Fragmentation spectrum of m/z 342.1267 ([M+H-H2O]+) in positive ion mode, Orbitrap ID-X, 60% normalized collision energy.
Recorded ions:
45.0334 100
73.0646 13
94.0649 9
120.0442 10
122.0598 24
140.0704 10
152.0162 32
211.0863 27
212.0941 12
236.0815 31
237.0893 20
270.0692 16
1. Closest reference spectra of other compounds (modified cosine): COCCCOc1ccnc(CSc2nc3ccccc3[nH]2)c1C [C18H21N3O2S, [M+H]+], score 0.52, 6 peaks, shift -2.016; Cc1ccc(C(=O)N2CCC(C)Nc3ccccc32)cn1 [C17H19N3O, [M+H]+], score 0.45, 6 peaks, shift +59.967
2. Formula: C18H21N3O3S
3. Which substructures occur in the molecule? methoxy; benzene ring; pyridine; imidazole
4. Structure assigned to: Rabeprazole
5. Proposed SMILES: COCCCOc1ccnc(C[S+]([O-])c2nc3ccccc3[nH]2)c1C
